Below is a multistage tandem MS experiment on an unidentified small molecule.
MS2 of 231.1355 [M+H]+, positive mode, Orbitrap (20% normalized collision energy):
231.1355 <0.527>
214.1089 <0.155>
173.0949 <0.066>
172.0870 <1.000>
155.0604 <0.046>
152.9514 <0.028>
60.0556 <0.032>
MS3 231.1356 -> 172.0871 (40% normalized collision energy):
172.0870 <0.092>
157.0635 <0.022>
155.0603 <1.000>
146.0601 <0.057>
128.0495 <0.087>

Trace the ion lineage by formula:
C11H15N6+ -(CH5N3)-> C10H10N3+
1. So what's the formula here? C11H14N6
2. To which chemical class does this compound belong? Indanes
3. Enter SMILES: N=C(N)c1cccc2c1CCC2=NN=C(N)N
4. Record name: Sardomozide
